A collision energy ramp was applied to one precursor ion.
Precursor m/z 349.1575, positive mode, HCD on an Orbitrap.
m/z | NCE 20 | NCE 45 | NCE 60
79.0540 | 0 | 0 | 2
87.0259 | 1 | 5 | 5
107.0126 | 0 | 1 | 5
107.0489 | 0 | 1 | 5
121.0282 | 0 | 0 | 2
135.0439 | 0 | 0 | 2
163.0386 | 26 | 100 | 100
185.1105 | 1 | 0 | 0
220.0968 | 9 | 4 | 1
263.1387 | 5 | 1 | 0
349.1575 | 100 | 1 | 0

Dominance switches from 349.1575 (C18H25N2O3S+) to 163.0386 (C9H7O3+) across the collision energy range.
1. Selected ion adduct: [M+H]+
2. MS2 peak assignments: 163.0386 C9H7O3+
3. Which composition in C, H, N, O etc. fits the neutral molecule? C18H24N2O3S
4. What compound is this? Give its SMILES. O=C(c1cccc2c1OCCO2)N1CCCN(C2CCSC2)CC1
